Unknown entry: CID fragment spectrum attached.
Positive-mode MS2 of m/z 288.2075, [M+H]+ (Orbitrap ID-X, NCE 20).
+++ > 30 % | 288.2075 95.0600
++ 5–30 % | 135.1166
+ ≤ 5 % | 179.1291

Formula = C17H25N3O
Smiles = CN(Cc1nccn1C)C(=O)C12CC3CC(CC(C3)C1)C2
